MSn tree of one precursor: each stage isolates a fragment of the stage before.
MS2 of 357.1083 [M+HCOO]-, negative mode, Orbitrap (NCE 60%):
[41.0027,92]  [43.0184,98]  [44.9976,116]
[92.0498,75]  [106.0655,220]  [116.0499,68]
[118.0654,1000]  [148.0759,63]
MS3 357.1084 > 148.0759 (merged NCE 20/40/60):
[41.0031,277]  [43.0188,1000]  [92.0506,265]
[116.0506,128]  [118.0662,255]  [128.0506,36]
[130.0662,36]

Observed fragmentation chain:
C18H17N2O6- -(C9H7NO5)-> C9H10NO-
{"formula": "C17H16N2O4", "smiles": "O=C(Nc1ccccc1)OCC1CN(c2ccccc2)C(=O)O1"}
